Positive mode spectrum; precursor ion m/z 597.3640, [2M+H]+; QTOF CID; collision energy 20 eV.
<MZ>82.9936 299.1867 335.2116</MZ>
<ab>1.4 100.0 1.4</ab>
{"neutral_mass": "298.1794", "formula": "C17H22N4O", "fragments": "299.1867 C17H23N4O+"}
